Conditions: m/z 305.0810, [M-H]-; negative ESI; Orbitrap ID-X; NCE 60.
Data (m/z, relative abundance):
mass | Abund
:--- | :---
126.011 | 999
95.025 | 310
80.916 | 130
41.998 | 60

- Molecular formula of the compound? C14H15ClN4O2
- Which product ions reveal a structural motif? 41.998 = cyanate
- SMILES: N(CCCn1ncccc1=O)C(=O)Nc1ccc(Cl)cc1
